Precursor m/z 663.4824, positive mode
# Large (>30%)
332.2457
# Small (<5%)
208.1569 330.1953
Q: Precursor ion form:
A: [2M+H]+
Q: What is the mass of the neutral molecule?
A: 331.2372
Q: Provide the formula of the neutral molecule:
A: C18H29N5O
Q: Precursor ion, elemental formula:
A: C36H59N10O2+
Q: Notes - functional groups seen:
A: amide; tertiary amine; pyrrolidine
Q: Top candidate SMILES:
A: C1C(c2nnc(C)[nH]2)C2(CN1C)CN(C(=O)CC1CC(C)(C)C1)C2
Q: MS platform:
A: Bruker timsTOF Pro 2
Q: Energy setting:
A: 40 eV
Q: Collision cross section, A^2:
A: 271.5
